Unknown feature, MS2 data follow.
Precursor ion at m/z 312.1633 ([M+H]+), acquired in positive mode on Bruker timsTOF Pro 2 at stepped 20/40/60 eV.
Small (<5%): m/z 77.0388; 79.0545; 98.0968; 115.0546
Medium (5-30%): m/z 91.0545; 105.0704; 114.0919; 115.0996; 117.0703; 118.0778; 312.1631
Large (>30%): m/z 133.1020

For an [M+H]+ ion, the uncharged species has mass 312.1633 - 1.0073 = 311.1560 Da.
Accurate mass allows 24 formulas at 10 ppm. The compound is C16H25NO3S (+1.6 ppm, 5 rings plus double bonds).
Diagnostic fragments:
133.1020 C10H13+, loss of C6H13NO3S
118.0778 C9H10+, loss of C7H16NO3S
117.0703 C9H9+, loss of C7H17NO3S
115.0996 C6H13NO+, loss of C10H13O2S
115.0546 C9H7+, loss of C7H19NO3S
114.0919 C6H12NO+, loss of C10H14O2S
98.0968 C6H12N+, loss of C10H14O3S
79.0545 C6H7+, loss of C10H19NO3S
77.0388 C6H5+, loss of C10H21NO3S; phenyl
The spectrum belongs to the C16H25NO3S compound c1c(C)c(C)c(S(=O)(=O)N2CC(C)OC(C)C2)c(C)c1C.
